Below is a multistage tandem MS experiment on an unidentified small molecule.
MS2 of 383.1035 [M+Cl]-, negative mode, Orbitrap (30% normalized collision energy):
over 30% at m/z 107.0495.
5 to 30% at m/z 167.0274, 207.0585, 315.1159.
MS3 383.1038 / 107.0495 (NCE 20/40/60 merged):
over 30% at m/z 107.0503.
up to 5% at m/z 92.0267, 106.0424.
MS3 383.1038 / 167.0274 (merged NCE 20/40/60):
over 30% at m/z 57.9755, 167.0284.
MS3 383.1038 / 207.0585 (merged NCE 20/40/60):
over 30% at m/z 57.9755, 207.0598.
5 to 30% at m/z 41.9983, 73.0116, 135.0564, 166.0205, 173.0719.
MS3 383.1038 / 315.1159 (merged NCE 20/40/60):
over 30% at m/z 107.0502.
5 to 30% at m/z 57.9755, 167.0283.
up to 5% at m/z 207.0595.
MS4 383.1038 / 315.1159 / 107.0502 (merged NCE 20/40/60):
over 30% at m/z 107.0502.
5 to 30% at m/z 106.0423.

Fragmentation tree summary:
C18H16ClN6O2-, minus C11H9ClN6O gives C7H7O-
- So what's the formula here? C18H16N6O2
- Report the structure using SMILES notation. CC(NC(=O)c1ccccc1)c1nc(-c2ccc3c(c2)nnn3C)no1
- Annotated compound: N-{1-[3-(1-methyl-1H-1,2,3-benzotriazol-5-yl)-1,2,4-oxadiazol-5-yl]ethyl}benzamide
